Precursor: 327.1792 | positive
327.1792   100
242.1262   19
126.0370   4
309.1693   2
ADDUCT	[M+Na]+
FORMULA	C16H24N4O2
SMILES	Cn1cnc(CNC(=O)C2CCCCC2N2CCCC2=O)c1
NAME	rac-(1R,2S)-N-[(1-methyl-1H-imidazol-4-yl)methyl]-2-(2-oxopyrrolidin-1-yl)cyclohexane-1-carboxamide
INSTRUMENT	Orbitrap ID-X
COLLISION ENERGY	merged NCE 20/45/60
